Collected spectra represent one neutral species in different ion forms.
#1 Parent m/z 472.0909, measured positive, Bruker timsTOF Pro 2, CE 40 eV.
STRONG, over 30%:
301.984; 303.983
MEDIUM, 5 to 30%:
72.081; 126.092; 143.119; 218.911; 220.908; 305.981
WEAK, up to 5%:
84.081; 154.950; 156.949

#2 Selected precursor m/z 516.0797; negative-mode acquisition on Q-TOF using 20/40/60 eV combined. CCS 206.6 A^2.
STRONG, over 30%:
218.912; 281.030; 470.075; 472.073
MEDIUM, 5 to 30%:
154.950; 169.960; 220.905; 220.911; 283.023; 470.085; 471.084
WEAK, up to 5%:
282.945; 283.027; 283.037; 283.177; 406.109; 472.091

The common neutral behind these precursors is 471.0836 from 472.0909 as [M+H]+, 471.0815 from 516.0797 as [M+HCOO]-.
{"formula": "C19H26BrN3O4S", "fragments": "from the [M+HCOO]- precursor, 472.091 C19H27BrN3O4S-, 471.084 C19H26BrN3O4S-, 470.075 C19H25BrN3O4S-, 218.912 C6H4BrO2S-, 154.950 C6H4Br-", "smiles": "O=C(NCCC(=O)N1CCCC1)C1CCCCN1S(=O)(=O)c1ccc(Br)cc1"}
